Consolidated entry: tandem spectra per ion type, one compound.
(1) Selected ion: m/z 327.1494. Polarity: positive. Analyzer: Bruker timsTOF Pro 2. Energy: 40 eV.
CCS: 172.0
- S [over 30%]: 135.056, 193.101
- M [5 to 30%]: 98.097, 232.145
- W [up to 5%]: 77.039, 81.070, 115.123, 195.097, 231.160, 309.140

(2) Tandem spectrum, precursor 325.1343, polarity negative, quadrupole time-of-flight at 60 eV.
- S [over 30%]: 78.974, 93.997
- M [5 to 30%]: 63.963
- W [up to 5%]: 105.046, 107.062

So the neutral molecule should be 326.1421 from 327.1494 as [M+H]+; 326.1416 from 325.1343 as [M-H]-.
Formula	C14H22N4O3S
Fragments	from the [M-H]- precursor, 93.997 CH4NO2S-, 78.974 HNO2S-, 63.963 O2S-
Name	N-[(1-{1H,4H,5H,6H-cyclopenta[c]pyrazole-3-carbonyl}piperidin-2-yl)methyl]methanesulfonamide
Smiles	CS(=O)(=O)NCC1CCCCN1C(=O)c1n[nH]c2c1CCC2
